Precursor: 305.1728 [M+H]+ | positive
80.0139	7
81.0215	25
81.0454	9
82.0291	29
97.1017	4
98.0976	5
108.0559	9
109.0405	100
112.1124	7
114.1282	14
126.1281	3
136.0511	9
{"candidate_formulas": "C14H20N6O2 (+2.5 ppm), C8H22F2N6O4 (-5.1 ppm), C19H22F2O (+5.4 ppm), C11H24N6O2S (-8.6 ppm), C9H18F2N10 (-9.4 ppm); 23 CHNOPSFCl formulas within 10 ppm", "formula": "C14H20N6O2", "precursor_ion": "C14H21N6O2+", "rdbe": "8", "groups": "amide; piperidine; pyrazole", "smiles": "C(C(=O)N1CC(C)CC(C)C1)n1nnc2c(cnn2C)c1=O", "instrument": "Bruker timsTOF Pro 2", "collision_energy": "60 eV", "ccs": "170.4"}
